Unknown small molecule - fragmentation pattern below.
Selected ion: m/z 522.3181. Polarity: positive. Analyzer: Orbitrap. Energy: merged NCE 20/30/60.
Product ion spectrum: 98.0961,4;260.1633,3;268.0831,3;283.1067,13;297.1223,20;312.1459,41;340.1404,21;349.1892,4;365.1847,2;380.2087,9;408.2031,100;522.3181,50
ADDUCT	[M+H]+
FORMULA	C28H39N7O3
SMILES	CCC1C(=O)N(C)c2cnc(Nc3ccc(C(=O)NC4CCN(C)CC4)cc3OC)nc2N1C1CCCC1
